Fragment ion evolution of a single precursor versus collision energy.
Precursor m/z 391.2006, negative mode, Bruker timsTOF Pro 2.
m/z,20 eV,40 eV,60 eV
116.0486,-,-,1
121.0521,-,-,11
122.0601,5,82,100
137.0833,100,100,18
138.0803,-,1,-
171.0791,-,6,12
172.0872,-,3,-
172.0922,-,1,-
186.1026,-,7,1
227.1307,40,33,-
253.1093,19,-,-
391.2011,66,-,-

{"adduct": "[M-H]-", "fragments": "253.1093 C14H13N4O-; 227.1307 C13H15N4-; 137.0833 C6H9N4-; 121.0521 C5H5N4-", "formula": "C20H24N8O", "smiles": "CN(C)c1ncc(NC(=O)NC2CCc3nnc(Cc4ccccc4)n3C2)cn1"}
